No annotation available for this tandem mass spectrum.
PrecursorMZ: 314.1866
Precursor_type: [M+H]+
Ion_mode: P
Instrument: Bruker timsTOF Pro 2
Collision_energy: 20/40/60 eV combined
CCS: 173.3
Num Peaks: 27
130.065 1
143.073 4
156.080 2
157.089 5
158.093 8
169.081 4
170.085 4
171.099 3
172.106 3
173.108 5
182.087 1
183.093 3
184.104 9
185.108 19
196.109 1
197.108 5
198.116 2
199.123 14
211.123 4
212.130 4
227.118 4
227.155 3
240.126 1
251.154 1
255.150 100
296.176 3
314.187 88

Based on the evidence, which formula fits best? C18H23N3O2
Substructure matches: amide, alcohol, aniline nitrogen, benzene ring, pyridine, piperidine
Structure, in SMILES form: c1cccc2c(N3CCCC(O)(CC(N)=O)C3)cc(CC)nc12
